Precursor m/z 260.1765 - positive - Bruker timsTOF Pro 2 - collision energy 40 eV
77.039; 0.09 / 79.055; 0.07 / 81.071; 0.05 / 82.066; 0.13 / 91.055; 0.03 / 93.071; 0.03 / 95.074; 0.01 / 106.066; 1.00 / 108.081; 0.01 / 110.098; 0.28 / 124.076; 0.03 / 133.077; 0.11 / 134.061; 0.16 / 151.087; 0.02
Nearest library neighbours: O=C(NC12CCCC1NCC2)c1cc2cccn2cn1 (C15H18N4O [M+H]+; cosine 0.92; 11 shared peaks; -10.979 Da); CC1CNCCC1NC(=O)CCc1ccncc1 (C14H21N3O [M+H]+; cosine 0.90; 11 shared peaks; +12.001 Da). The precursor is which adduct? [M+H]+. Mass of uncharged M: 259.1685. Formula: C15H21N3O. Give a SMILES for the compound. Cc1cnc(C(=O)NC2CCNC23CCC3)c(C)c1.
